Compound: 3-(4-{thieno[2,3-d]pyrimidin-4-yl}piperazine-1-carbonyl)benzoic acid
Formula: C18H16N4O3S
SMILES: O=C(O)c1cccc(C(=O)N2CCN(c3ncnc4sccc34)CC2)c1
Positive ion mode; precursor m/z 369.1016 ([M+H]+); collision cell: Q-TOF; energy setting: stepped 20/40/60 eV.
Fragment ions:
peaks = [(369.1021, 1.00, "C18H17N4O3S+"), (149.0241, 0.89, "C8H5O3+"), (218.0818, 0.28, "C12H12NO3+"), (121.0287, 0.26, "C7H5O2+"), (133.0290, 0.10, "C8H5O2+"), (178.0441, 0.06, "C8H8N3S+"), (151.0319, 0.06), (351.0909, 0.05, "C18H15N4O2S+"), (65.0384, 0.03), (93.0337, 0.03, "C6H5O+")]
Collision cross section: 172.2
